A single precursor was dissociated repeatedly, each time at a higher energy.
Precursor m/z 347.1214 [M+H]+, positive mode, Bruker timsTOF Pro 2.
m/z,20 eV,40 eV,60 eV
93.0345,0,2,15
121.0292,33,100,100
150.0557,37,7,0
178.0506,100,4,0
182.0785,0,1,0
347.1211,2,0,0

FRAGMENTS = 178.0506 C9H8NO3+
FORMULA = C18H16F2N2O3
NAME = 2-[2-(5,8-difluoro-1,2,3,4-tetrahydroquinoline-1-carbonyl)phenoxy]acetamide
SMILES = NC(=O)COc1ccccc1C(=O)N1CCCc2c(F)ccc(F)c21
